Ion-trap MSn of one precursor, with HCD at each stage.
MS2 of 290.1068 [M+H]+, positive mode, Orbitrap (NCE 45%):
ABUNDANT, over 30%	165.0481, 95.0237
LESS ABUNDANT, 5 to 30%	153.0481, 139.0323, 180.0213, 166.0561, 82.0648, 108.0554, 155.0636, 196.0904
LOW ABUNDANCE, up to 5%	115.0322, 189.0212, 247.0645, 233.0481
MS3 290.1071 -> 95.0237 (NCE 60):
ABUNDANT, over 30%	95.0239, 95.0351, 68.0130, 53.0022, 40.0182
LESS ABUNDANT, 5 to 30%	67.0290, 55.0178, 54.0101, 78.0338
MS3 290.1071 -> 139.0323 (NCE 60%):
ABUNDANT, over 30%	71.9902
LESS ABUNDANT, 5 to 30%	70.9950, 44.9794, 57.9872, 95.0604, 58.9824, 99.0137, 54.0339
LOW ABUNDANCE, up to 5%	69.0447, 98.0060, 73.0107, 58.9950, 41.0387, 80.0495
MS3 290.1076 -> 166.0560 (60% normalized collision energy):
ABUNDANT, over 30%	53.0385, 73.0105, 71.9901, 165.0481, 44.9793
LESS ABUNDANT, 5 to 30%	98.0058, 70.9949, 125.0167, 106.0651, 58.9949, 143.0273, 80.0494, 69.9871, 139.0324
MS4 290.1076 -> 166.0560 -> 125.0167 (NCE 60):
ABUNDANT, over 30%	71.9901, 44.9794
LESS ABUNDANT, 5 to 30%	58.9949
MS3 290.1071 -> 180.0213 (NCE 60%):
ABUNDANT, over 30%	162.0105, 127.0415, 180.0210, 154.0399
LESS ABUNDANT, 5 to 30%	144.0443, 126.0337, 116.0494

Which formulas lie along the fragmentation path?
C13H16N5OS+ -(C9H13N3S)-> C4H3N2O+
C13H16N5OS+ -(C7H9N3O)-> C6H7N2S+
C13H16N5OS+ -(C5H6N3O)-> C8H10N2S+ -(C3H5)-> C5H5N2S+
{"formula": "C13H15N5OS", "smiles": "Cc1cn2c(CN(C)C(=O)c3cn[nH]c3)c(C)nc2s1"}
